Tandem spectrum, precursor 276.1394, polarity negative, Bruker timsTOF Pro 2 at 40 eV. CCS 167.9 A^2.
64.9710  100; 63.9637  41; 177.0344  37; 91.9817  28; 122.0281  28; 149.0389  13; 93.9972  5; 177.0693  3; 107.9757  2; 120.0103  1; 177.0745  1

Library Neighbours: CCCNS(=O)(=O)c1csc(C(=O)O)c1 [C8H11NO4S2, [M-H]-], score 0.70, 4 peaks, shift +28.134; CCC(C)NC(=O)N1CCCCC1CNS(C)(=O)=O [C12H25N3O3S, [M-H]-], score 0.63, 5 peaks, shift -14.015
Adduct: [M-H]-
Neutral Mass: 277.1460
Candidate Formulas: C19H19NO (0.0 ppm), C11H23N3O3S (+2.4 ppm), C6H18F3N7O2 (-2.6 ppm); 13 CHNOPSFCl formulas within 10 ppm
Formula: C11H23N3O3S
Precursor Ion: C11H22N3O3S-
Fragments: 177.0344 C5H9N2O3S-; 64.9710 HO2S-; 63.9637 O2S-
Smiles: CCCNC(=O)CNS(=O)(=O)N1CCCCC1C
